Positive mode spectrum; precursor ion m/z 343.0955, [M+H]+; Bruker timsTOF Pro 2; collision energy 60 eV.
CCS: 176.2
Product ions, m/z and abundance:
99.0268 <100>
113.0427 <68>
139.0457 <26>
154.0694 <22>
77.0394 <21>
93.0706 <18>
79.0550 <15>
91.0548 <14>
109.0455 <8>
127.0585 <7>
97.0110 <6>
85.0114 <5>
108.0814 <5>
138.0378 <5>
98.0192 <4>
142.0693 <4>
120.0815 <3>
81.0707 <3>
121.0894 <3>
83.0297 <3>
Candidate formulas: C15H16F6S (+1.6 ppm), C15H11FN6O3 (+1.6 ppm), C11H20Cl2F4N2O (-1.9 ppm), C15H19FN2O2S2 (+3.0 ppm), C10H20ClN4O5P (+6.5 ppm); 100 CHNOPSFCl formulas within 10 ppm
Formula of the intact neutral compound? C15H19FN2O2S2
Compound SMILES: Cc1cccc(F)c1S(=O)(=O)NCc1nc(C(C)(C)C)cs1
